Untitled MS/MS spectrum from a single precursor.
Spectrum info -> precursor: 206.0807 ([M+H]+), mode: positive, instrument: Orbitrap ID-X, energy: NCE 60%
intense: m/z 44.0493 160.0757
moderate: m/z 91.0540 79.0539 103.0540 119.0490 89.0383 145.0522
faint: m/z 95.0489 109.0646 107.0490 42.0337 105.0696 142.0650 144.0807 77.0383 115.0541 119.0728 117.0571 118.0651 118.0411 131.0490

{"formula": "C11H11NO3", "smiles": "CN1CC(C(=O)O)c2ccccc2C1=O"}
